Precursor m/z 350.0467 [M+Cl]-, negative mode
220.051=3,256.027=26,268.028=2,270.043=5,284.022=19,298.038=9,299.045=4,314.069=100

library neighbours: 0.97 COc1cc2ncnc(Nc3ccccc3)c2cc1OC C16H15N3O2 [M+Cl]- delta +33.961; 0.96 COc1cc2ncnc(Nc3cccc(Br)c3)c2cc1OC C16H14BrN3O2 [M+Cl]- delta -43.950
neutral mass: 315.0775
candidate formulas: C16H14ClN3O2 (-0.5 ppm), C13H18Cl2F3N (+1.5 ppm), C11H15Cl2N7 (+2.2 ppm); 24 CHNOPSFCl formulas within 5 ppm
formula: C16H14ClN3O2
fragments: 314.069 C16H13ClN3O2-, 298.038 C15H9ClN3O2-, 284.022 C14H7ClN3O2-, 270.043 C14H9ClN3O-, 256.027 C13H7ClN3O-
class: Benzodiazines
groups: methoxy, aniline nitrogen, benzene ring, pyrimidine, aryl chloride
name: Tyrphostin
smiles: COc1cc2ncnc(Nc3cccc(Cl)c3)c2cc1OC
instrument: Orbitrap ID-X
collision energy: stepped or merged NCE 15/20/60
